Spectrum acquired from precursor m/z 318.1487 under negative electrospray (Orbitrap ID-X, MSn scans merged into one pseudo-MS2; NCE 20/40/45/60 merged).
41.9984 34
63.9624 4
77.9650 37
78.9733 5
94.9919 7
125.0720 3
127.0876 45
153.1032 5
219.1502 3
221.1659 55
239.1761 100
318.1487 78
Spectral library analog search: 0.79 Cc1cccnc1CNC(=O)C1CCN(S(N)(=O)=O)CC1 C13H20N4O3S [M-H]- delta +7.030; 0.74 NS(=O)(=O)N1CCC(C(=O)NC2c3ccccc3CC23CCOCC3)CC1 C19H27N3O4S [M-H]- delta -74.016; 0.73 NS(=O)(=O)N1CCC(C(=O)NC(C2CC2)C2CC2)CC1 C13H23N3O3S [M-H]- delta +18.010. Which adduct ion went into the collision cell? [M-H]-. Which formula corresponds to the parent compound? C13H25N3O4S. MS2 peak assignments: 239.1761 C13H23N2O2-; 221.1659 C13H21N2O-; 153.1032 C8H13N2O-; 127.0876 C6H11N2O-; 94.9919 H3N2O2S-; 78.9733 HNO2S-; 77.9650 NO2S-; 41.9984 CNO-. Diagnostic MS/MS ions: 41.9984 = cyanate. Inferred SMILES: NS(=O)(=O)N1CCC(C(=O)NC2CCC(CO)CC2)CC1.
